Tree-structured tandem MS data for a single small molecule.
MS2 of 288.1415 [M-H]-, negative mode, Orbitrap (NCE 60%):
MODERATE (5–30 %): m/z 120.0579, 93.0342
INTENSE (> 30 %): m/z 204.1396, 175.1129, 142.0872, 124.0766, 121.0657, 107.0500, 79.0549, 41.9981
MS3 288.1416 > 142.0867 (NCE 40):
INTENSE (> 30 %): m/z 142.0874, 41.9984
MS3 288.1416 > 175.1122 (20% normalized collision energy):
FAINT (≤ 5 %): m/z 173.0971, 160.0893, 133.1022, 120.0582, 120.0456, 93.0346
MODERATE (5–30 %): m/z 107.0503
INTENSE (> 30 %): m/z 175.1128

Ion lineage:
C14H20F2NO3- -(C7H8F2O)-> C7H12NO2-
C14H20F2NO3- -(C2H5F2NO2)-> C12H15O-
Formula: C14H21F2NO3
Smiles: O=C(O)CC1CCN(C(=O)C2CCC(F)(F)CC2)CC1
